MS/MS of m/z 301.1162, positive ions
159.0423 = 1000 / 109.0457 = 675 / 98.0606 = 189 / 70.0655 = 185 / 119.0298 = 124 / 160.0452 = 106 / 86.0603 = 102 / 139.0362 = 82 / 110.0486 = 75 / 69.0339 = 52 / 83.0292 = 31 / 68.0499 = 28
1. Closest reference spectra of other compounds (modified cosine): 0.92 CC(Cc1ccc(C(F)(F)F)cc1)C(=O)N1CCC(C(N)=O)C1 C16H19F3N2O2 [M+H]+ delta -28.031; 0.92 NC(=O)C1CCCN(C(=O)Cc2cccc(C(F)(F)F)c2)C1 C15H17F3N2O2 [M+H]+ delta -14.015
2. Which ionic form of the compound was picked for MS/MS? [M+H]+
3. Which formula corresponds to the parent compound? C14H15F3N2O2
4. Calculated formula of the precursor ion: C14H16F3N2O2+
5. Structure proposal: C1CN(C(=O)Cc2cccc(C(F)(F)F)c2)CC1C(N)=O
6. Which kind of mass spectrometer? Bruker timsTOF Pro 2
7. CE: 60 eV
8. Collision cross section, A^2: 166.1
